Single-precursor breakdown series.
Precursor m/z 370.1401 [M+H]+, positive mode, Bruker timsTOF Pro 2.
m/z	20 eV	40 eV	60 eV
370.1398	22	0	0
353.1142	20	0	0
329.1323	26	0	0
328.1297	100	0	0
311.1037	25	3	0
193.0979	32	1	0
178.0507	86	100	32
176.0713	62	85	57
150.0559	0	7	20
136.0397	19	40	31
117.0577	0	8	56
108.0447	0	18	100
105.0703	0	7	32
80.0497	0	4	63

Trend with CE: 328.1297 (C17H18N3O4+) dominant early, 108.0447 (C6H6NO+) dominant late.
Formula: C19H19N3O5. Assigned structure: CC(=O)Nc1ccc(O)c(C(=O)NCc2cccc(N3CCOC3=O)c2)c1. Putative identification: 5-acetamido-2-hydroxy-N-{[3-(2-oxo-1,3-oxazolidin-3-yl)phenyl]methyl}benzamide.
